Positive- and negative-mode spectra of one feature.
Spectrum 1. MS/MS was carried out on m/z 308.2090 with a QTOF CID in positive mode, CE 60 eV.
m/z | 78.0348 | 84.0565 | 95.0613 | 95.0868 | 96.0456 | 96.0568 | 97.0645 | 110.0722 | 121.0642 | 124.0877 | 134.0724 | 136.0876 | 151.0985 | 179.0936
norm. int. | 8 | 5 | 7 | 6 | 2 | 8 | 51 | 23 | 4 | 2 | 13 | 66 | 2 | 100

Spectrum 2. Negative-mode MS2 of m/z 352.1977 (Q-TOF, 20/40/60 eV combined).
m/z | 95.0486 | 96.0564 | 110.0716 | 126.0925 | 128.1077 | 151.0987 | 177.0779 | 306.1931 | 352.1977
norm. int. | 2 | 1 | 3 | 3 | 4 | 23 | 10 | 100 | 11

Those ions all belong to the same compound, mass 307.2017 from 308.2090 as [M+H]+; 307.1995 from 352.1977 as [M+HCOO]-.
{"formula": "C15H25N5O2", "fragments": "from the [M+HCOO]- precursor, 306.1931 C15H24N5O2-, 177.0779 C8H9N4O-, 151.0987 C7H11N4-, 128.1077 C7H14NO-, 110.0716 C5H8N3-", "name": "1-[(4,4-dimethyloxolan-2-yl)methyl]-3-{2-methyl-5H,6H,7H,8H-[1,2,4]triazolo[1,5-a]pyridin-6-yl}urea", "smiles": "Cc1nc2n(n1)CC(NC(=O)NCC1CC(C)(C)CO1)CC2"}
